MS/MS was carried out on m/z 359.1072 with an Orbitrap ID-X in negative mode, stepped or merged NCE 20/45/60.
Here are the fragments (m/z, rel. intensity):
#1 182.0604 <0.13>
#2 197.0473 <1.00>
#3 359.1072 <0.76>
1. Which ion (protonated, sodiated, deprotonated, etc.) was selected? [M-H]-
2. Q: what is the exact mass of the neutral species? 360.1144
3. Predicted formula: C18H20N2O4S
